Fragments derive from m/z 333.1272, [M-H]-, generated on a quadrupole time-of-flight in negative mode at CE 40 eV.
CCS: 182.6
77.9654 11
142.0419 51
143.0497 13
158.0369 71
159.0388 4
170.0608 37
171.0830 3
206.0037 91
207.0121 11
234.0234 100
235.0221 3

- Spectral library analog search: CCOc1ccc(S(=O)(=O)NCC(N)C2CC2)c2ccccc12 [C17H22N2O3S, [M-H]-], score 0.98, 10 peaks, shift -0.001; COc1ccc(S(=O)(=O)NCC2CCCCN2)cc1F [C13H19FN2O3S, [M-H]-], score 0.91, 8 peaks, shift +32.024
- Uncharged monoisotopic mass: 334.1351
- Possible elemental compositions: C16H24ClFO4 (-0.7 ppm), C15H24F2N2S2 (-1.3 ppm), C17H22N2O3S (-1.9 ppm), C9H24ClFN6O2S (-2.8 ppm), C20H18N2O3 (+8.2 ppm); 60 CHNOPSFCl formulas within 10 ppm
- Chemical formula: C17H22N2O3S
- Peak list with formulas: 234.0234 C11H8NO3S-; 207.0121 C10H7O3S-; 206.0037 C10H6O3S-; 77.9654 NO2S-
- From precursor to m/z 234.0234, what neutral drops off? C6H13N
- Proposed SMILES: c1cc(OCC)c2ccccc2c1S(=O)(=O)NCC1CCCN1
- Name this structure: 4-ethoxy-N-[(pyrrolidin-2-yl)methyl]naphthalene-1-sulfonamide
